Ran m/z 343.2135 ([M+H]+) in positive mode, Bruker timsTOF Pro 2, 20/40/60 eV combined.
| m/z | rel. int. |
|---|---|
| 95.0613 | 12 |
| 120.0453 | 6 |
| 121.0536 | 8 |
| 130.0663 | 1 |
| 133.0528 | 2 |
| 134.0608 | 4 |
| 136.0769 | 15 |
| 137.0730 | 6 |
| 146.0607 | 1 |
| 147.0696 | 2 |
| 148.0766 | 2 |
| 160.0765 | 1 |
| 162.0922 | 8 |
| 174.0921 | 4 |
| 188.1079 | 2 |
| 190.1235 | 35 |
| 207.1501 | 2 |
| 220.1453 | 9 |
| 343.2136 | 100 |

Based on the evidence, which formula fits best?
C19H26N4O2
Resolved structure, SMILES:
C1CC(NC(=O)CCc2cnn(C)c2)CCN1c1ccccc1OC
